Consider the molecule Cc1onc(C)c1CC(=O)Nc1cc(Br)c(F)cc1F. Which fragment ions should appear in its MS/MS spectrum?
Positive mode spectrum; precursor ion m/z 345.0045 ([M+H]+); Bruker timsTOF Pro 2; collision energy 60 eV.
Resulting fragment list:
68.050	4
69.034	8
70.065	4
82.065	5
100.012	7
110.060	5
112.012	4
127.023	67
129.039	3
153.039	4
178.931	100
179.053	4
187.933	4
205.941	52
